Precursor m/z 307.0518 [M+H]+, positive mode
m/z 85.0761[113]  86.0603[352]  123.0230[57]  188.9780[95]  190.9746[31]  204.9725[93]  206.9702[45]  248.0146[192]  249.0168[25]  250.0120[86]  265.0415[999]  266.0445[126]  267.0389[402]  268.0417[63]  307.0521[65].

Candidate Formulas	C18H11O3P (-0.2 ppm), C11H15ClN2O4S (+1.4 ppm), C8H14Cl2F2N4O2 (-5.4 ppm), C15H4F2N6 (-6.6 ppm), C17H10ClF3 (+7.2 ppm); 83 CHNOPSFCl formulas within 10 ppm
Formula	C11H15ClN2O4S
Precursor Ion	C11H16ClN2O4S+
Neutral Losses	C2H2O (ketene) to 265.0415
Smiles	COc1ccc(S(=O)(=O)NCCNC(C)=O)cc1Cl
Instrument	Bruker timsTOF Pro 2
Collision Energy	20 eV
Ccs	169.0
